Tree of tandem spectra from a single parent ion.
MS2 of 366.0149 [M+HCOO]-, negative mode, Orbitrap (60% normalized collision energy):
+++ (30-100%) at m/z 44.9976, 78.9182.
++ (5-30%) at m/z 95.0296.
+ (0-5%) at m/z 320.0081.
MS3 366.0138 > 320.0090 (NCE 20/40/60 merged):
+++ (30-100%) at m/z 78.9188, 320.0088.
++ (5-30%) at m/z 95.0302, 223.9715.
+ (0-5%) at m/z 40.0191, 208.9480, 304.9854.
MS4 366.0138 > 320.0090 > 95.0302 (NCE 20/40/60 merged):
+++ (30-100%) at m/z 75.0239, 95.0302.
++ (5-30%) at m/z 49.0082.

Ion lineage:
C16H14BrFNO3- -(CH2O2)-> C15H12BrFNO- -(C9H8BrNO)-> C6H4F-
Question: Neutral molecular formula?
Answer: C15H13BrFNO
Question: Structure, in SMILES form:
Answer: CC(NC(=O)c1ccc(F)cc1)c1ccc(Br)cc1
